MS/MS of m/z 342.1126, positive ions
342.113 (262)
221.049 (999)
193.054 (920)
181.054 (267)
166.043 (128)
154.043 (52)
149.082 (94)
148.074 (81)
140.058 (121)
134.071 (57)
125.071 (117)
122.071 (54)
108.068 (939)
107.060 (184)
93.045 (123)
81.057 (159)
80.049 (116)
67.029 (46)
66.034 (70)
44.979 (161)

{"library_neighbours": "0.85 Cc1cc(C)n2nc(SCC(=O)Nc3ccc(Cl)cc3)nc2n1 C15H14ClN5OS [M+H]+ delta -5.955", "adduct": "[M+H]+", "neutral_mass": "341.1059", "formula": "C15H15N7OS", "precursor_ion": "C15H16N7OS+", "fragments": "221.049 C9H9N4OS+, 193.054 C8H9N4S+, 181.054 C7H9N4S+, 166.043 C7H8N3S+, 149.082 C7H9N4+, 107.060 C6H7N2+, 80.049 C5H6N+, 44.979 CHS+", "smiles": "Cc1cc(C)n2nc(SCC(=O)NN=Cc3cccnc3)nc2n1", "name": "2-[(5,7-dimethyl[1,2,4]triazolo[1,5-a]pyrimidin-2-yl)sulfanyl]-N'-(3-pyridinylmethylene)acetohydrazide", "instrument": "Orbitrap ID-X, MSn scans merged into one pseudo-MS2", "collision_energy": "merged NCE 20/30/40/60"}
